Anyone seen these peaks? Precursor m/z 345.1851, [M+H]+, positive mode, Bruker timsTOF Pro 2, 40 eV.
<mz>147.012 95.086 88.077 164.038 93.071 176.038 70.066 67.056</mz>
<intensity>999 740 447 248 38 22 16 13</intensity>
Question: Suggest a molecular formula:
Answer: C16H28N2O4S
Question: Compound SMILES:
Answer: CS(=O)(=O)C1(C(=O)NCC2(N3CCOCC3)CCCCC2)CC1
